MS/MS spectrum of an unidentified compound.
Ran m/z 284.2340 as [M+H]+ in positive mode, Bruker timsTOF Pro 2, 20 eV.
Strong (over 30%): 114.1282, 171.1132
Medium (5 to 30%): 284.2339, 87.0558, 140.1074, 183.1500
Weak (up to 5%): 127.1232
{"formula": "C15H29N3O2", "smiles": "C1(C)CCN(C(=O)NCCNC(=O)C(C)(C)C)CC1C"}
